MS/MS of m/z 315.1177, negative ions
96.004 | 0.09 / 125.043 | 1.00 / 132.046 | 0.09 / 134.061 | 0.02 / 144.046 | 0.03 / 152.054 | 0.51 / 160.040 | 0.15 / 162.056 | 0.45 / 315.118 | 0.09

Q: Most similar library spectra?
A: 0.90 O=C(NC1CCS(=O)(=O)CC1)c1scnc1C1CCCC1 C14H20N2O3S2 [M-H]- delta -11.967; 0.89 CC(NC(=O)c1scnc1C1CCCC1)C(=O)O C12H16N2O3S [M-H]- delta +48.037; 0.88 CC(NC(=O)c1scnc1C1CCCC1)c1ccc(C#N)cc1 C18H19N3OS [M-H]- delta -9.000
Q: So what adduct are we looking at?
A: [M-H]-
Q: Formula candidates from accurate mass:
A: C17H20N2O2S (+1.4 ppm), C10H17FN8OS (+6.2 ppm), C13H26ClFO3S (-8.1 ppm), C14H24N2O2S2 (-9.3 ppm); 51 CHNOPSFCl formulas within 10 ppm
Q: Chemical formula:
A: C17H20N2O2S
Q: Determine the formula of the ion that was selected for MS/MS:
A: C17H19N2O2S-
Q: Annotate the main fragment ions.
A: 162.056 C9H8NO2-, 152.054 C8H10NS-, 144.046 C9H6NO-, 132.046 C8H6NO-, 96.004 C5H4S-
Q: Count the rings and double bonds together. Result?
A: 9
Q: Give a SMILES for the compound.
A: O=C(NCc1cccc(CO)c1)c1scnc1C1CCCC1
Q: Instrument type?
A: Bruker timsTOF Pro 2
Q: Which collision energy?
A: stepped 20/40/60 eV
Q: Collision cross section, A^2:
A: 182.0
